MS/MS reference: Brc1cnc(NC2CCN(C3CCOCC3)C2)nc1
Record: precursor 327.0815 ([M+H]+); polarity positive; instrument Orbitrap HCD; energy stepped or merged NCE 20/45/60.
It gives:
43.0177 4 <C2H3O+>
55.0540 7 <C4H7+>
57.0696 4 <C4H9+>
67.0539 8 <C5H7+>
68.0491 3 <C4H6N+>
70.0648 17 <C4H8N+>
82.0648 14 <C5H8N+>
84.0804 5 <C5H10N+>
110.0961 9 <C7H12N+>
154.1222 2 <C9H16NO+>
187.9815 2 <C5H7BrN3+>
199.9814 3 <C6H7BrN3+>
213.9972 3 <C7H9BrN3+>
225.9973 2 <C8H9BrN3+>
243.0238 5 <C8H12BrN4+>
255.0236 4 <C9H12BrN4+>
327.0814 100 <C13H20BrN4O+>
